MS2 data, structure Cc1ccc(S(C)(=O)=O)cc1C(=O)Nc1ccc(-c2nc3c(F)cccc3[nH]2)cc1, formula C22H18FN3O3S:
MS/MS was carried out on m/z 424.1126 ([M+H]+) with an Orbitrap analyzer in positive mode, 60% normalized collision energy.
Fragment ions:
over 30%: m/z 119.049
5 to 30%: m/z 91.054	107.049	109.064	136.039	197.026	227.085	229.077
up to 5%: m/z 55.054	110.040	154.049	200.074
